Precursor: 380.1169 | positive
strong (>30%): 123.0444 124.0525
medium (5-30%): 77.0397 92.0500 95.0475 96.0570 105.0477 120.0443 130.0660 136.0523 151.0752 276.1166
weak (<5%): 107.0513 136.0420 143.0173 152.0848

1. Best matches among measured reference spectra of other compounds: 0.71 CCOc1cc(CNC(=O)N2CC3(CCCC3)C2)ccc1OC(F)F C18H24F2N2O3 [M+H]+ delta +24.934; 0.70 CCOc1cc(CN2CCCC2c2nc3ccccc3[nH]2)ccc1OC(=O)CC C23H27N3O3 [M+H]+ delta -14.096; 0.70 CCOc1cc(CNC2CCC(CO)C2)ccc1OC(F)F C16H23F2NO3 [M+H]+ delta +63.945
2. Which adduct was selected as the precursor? [M+H]+
3. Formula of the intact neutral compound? C18H21NO6S
4. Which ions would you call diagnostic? 77.0397 = phenyl
5. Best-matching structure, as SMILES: CCOc1cc(S(=O)(=O)Nc2cccc(C(=O)O)c2)c(OCC)cc1C
6. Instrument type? Bruker timsTOF Pro 2
7. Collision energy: 60 eV
8. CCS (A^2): 197.4
